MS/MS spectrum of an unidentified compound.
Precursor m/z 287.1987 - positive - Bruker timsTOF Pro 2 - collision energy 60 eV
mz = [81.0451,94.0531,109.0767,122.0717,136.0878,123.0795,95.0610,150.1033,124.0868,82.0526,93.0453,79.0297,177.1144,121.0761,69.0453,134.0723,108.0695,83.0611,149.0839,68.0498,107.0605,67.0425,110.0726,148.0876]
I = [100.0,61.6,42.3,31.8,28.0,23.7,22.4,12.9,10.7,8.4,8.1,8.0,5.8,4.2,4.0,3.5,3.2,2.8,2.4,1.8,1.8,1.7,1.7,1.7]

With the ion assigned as [M+H]+, the free molecule has mass 287.1987 - 1.0073 = 286.1914.
Considering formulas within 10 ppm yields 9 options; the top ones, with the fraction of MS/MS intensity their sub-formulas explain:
C12H23FN6O -1.1 ppm, 97%
C15H22N6 +2.9 ppm, 100%
C12H26N6S -8.9 ppm, 97%
Rather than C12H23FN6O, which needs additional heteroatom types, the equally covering C15H22N6 is selected (+2.9 ppm, RDBE 8).
Going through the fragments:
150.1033 C8H12N3+, loss of C7H11N3
136.0878 C7H10N3+, loss of C8H13N3
124.0868 C6H10N3+, loss of C9H13N3
123.0795 C6H9N3+, loss of C9H14N3
122.0717 C6H8N3+, loss of C9H15N3
109.0767 C6H9N2+, loss of C9H14N4
95.0610 C5H7N2+, loss of C10H16N4
94.0531 C5H6N2+, loss of C10H17N4
81.0451 C4H5N2+, loss of C11H18N4
Structural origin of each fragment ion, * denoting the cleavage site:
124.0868 *N(*)Cc1cnn(CC)c1
123.0795 *N(*)Cc1cnn(CC)c1
109.0767 *Cc1cnn(CC)c1
95.0610 *c1cnn(CC)c1
Identity: 4-{4-[(1-ethyl-1H-pyrazol-4-yl)methyl]piperazin-1-yl}-2-methylpyrimidine, C15H22N6, structure CCn1cc(CN2CCN(c3ccnc(C)n3)CC2)cn1.
